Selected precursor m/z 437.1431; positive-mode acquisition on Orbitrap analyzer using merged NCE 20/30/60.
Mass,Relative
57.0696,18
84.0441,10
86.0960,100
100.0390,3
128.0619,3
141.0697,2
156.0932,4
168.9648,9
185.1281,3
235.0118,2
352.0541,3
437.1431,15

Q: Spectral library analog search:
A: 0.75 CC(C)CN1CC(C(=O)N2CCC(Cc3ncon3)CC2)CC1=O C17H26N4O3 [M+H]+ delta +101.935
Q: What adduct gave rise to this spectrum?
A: [M+H]+
Q: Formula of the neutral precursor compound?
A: C21H29BrN2O3
Q: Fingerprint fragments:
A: 57.0696 = butyl cation
Q: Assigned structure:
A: CC(C)CN1CC(C(=O)NCC2(c3ccc(Br)cc3)CCOCC2)CC1=O
